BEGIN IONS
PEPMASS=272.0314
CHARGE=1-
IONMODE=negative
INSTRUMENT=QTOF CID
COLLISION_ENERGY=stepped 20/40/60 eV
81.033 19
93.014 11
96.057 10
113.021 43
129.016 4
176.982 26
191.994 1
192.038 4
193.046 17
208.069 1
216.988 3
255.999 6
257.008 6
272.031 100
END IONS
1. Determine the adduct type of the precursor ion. [M-H]-
2. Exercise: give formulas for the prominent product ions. 257.008 C9H5F2N3O2S-; 255.999 C9H4F2N3O2S-; 176.982 C6H3F2O2S-; 113.021 C6H3F2-; 96.057 C4H6N3-; 93.014 C6H2F-
3. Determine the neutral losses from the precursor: CH3 (a methyl radical) to 257.008
4. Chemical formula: C10H9F2N3O2S
5. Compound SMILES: Cn1ccc(NS(=O)(=O)c2ccc(F)c(F)c2)n1
